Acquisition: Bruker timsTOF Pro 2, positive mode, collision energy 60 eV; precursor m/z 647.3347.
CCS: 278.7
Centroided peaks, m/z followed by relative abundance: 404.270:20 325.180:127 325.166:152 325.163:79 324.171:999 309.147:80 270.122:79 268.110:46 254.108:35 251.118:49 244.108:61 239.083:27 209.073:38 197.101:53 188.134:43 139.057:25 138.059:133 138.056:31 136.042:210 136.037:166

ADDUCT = [2M+H]+
FORMULA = C19H21N3O2
FRAGMENTS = 324.171 C19H22N3O2+; 270.122 C15H16N3O2+; 268.110 C15H14N3O2+; 244.108 C13H14N3O2+; 209.073 C13H9N2O+; 138.056 C7H8NO2+
RDBE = 11
GROUPS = amide; aniline nitrogen; benzene ring; pyridine
NAME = 5-[4-(cyclopropylmethyl)-1,2,3,4-tetrahydroquinoxaline-1-carbonyl]-1-methyl-1,2-dihydropyridin-2-one
SMILES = c1c(C(=O)N2CCN(CC3CC3)c3ccccc32)ccc(=O)n1C
